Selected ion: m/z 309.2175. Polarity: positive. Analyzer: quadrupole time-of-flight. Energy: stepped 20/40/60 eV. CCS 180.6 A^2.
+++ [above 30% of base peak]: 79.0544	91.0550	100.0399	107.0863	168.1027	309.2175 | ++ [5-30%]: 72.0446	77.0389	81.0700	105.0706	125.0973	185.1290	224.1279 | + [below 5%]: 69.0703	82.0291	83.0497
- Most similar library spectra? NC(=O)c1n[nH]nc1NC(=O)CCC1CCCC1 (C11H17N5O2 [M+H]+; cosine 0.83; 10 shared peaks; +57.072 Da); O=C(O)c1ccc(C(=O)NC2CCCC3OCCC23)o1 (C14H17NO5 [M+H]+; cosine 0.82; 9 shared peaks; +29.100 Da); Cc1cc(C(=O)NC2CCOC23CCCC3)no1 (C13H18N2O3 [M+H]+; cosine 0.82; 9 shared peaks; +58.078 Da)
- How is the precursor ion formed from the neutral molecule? [M+H]+
- Formulas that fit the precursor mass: C17H28N2O3 (+0.7 ppm), C10H28N8OS (-1.5 ppm), C14H29FN2O4 (-3.0 ppm), C16H33ClO3 (-5.2 ppm), C17H28F4 (-8.1 ppm); 14 CHNOPSFCl formulas within 10 ppm
- Formula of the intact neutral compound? C17H28N2O3
- What's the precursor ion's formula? C17H29N2O3+
- What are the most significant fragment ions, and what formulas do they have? 168.1027 C9H14NO2+, 107.0863 C8H11+, 100.0399 C4H6NO2+, 91.0550 C7H7+, 79.0544 C6H7+
- Enter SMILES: O=C(CCC(=O)NC1CCOC(C2CC2)C1)NC1CCCC1
